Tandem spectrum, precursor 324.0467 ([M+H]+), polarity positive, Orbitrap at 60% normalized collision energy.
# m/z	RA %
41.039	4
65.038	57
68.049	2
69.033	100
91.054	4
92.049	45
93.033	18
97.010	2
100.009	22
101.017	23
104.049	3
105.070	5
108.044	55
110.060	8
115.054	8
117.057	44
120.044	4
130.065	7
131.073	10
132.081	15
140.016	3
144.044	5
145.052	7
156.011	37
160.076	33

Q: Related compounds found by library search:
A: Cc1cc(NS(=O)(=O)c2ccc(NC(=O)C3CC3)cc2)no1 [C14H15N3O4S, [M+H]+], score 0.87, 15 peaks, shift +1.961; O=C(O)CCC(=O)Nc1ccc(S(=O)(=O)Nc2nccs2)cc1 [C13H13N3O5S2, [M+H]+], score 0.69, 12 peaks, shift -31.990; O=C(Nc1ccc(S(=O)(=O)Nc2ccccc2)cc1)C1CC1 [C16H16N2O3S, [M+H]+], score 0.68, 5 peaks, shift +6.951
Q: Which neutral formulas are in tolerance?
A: C13H13N3O3S2 (-1.3 ppm), C7H16Cl2FN5O2S (+2.6 ppm), C9H13ClF3NO6 (+3.3 ppm), C14H14NO4PS (+4.0 ppm), C13H16ClF2NS2 (+4.2 ppm); 45 CHNOPSFCl formulas within 5 ppm
Q: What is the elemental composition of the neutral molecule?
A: C13H13N3O3S2
Q: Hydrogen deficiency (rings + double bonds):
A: 9
Q: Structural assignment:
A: O=C(Nc1ccc(S(=O)(=O)Nc2nccs2)cc1)C1CC1
Q: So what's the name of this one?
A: N-[4-(1,3-thiazol-2-ylsulfamoyl)phenyl]cyclopropanecarboxamide
